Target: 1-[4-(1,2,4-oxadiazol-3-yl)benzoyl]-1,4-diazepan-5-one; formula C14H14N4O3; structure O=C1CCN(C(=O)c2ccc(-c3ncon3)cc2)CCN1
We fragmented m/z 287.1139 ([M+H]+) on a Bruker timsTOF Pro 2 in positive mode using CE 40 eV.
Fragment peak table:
90.035 [0.29] (C6H4N+), 97.077 [0.02] (C5H9N2+), 117.046 [0.26] (C7H5N2+), 118.030 [0.04] (C7H4NO+), 145.040 [0.19] (C8H5N2O+), 173.035 [1.00] (C9H5N2O2+), 216.078 [0.07] (C11H10N3O2+)
Collision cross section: 168.3
